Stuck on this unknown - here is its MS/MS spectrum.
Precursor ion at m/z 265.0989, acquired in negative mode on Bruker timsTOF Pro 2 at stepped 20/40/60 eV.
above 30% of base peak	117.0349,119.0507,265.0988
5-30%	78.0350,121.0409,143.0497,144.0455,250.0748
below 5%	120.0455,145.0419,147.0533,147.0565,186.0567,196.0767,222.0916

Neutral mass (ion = [M-H]-): 265.0989 + 1.0073 = 266.1062 Da.
Formula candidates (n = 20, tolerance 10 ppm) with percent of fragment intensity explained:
C7H16FN6O2P +2.0 ppm, 99%
C16H14N2O2 +2.4 ppm, 99%
C11H15ClN6 +5.7 ppm, 97%
Parsimony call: C16H14N2O2 (+2.4 ppm, RDBE 11) beats C7H16FN6O2P, which covers the fragments equally but needs more heteroatom kinds.
Annotated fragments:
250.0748 C15H10N2O2-, loss of a methyl radical (CH3)
121.0409 C6H5N2O-, loss of C10H8O
119.0507 C8H7O-, loss of C8H6N2O
117.0349 C8H5O-, loss of C8H8N2O
78.0350 C5H4N-, loss of C11H9NO2
Putative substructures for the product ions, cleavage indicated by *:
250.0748 *C(NC(=O)c1ccncc1)c1cc2ccccc2o1
121.0409 *NC(=O)c1ccncc1
119.0507 *c1cc2ccccc2o1
117.0349 *c1cc2ccccc2o1
Result: N-[1-(1-benzofuran-2-yl)ethyl]pyridine-4-carboxamide | C16H14N2O2 | CC(NC(=O)c1ccncc1)c1cc2ccccc2o1
